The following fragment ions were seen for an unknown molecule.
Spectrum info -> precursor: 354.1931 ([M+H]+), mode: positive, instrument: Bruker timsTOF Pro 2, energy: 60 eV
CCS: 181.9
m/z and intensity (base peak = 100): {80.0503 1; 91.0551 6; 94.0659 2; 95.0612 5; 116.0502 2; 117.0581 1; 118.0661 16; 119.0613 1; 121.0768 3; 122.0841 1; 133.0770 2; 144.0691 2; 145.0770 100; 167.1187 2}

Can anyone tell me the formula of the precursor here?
C19H24N5O2+
Which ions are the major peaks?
145.0770 C9H9N2+; 121.0768 C7H9N2+; 118.0661 C8H8N+; 95.0612 C5H7N2+
What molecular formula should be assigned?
C19H23N5O2
Deduced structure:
Cc1ccc2[nH]c(CNC(=O)C3CCCOC3c3ccnn3C)nc2c1
